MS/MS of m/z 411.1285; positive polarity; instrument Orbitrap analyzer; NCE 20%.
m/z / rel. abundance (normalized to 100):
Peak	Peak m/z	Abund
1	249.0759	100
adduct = [M+H]+
formula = C19H22O10
groups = phenol; alcohol; methoxy; glycoside; benzene ring
smiles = COc1cc(-c2c(C)cc(O)cc2OC2OC(CO)C(O)C(O)C2O)oc(=O)c1
name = Aloenin
reported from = Aloe arborescens, Aloe vera and others
